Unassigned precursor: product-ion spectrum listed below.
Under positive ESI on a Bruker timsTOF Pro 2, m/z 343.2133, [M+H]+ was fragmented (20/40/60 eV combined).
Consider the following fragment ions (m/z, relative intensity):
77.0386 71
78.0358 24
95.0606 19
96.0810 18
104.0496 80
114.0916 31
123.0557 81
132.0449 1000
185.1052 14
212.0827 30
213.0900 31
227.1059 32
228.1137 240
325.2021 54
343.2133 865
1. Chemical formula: C19H26N4O2
2. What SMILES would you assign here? Cc1cc(C(=O)Nc2cccc(CN3CCC(CO)CC3)c2)n(C)n1
